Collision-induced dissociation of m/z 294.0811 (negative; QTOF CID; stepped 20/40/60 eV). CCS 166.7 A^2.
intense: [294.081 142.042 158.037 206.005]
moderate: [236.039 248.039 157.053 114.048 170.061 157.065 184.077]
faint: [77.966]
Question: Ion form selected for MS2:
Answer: [M-H]-
Question: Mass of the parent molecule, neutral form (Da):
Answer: 295.0878
Question: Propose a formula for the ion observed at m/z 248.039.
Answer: C12H10NO3S-
Question: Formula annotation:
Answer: C14H17NO4S
Question: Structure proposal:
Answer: COc1ccc(S(=O)(=O)NC(C)CO)c2ccccc12
